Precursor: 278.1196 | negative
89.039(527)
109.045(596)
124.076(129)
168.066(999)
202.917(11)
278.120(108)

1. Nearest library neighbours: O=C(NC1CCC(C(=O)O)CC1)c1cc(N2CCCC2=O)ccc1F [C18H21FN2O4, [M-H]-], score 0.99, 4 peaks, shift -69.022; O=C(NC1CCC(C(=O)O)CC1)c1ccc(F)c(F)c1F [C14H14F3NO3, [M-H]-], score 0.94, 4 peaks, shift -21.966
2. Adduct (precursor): [M-H]-
3. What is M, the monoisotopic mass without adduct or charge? 279.1271
4. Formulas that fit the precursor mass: C15H18FNO3 (-0.7 ppm), C11H17N7S (+0.9 ppm), C12H19F2NO4 (-4.8 ppm), C8H15F2N7O2 (+4.8 ppm); 18 CHNOPSFCl formulas within 10 ppm
5. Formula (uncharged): C15H18FNO3
6. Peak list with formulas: 168.066 C8H10NO3-; 109.045 C7H6F-; 89.039 C7H5-
7. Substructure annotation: carboxylic acid; amide; benzene ring; aryl fluoride
8. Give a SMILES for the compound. Cc1ccc(F)c(C(=O)NC2CCC(C(=O)O)CC2)c1
9. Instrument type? Bruker timsTOF Pro 2
10. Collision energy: 40 eV
11. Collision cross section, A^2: 174.4
